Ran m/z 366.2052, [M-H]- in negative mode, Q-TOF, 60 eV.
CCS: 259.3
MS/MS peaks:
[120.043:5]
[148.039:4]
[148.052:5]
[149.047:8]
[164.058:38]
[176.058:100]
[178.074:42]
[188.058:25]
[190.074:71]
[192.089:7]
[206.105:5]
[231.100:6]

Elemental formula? C19H25N7O
Please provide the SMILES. C1CCC(N(C)Cc2ccccn2)CCN1c1nc2c(cnn2C)c(=O)[nH]1
What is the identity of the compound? 1-methyl-6-(4-{methyl[(pyridin-2-yl)methyl]amino}azepan-1-yl)-1H,4H,5H-pyrazolo[3,4-d]pyrimidin-4-one
